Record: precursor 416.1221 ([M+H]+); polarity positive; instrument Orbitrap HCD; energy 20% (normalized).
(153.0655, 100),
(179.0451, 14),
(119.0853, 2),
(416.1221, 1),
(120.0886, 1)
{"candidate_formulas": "C21H16F3N3O3 (+1.1 ppm), C17H15F2N9S (+2.2 ppm), C14H13F4N9O2 (+4.8 ppm); 97 CHNOPSFCl formulas within 5 ppm", "formula": "C21H16F3N3O3", "precursor_ion": "C21H17F3N3O3+", "fragments": "179.0451 C8H7N2O3+, 153.0655 C7H9N2O2+", "smiles": "COc1ccncc1C(=O)NC(=O)Nc1ccc(-c2ccccc2)c(C(F)(F)F)c1", "name": "S1P1 Agonist III"}
